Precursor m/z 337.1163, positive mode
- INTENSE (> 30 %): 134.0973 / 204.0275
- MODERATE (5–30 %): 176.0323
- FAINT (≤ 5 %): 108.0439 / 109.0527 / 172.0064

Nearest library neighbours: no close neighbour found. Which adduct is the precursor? [M+H]+. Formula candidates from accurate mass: C19H19ClF2O (-0.7 ppm), C17H15F3N2O2 (+1.4 ppm), C13H11F3N8 (+9.4 ppm); 81 CHNOPSFCl formulas within 10 ppm. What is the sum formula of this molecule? C17H15F3N2O2. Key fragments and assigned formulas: 204.0275 C8H5F3NO2+, 176.0323 C7H5F3NO+. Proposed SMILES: O=C(Cn1cc(C(F)(F)F)ccc1=O)N1CCc2ccccc2C1. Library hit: 1-[2-oxo-2-(1,2,3,4-tetrahydroisoquinolin-2-yl)ethyl]-5-(trifluoromethyl)-1,2-dihydropyridin-2-one. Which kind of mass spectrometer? Bruker timsTOF Pro 2. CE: 20 eV. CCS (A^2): 172.7.
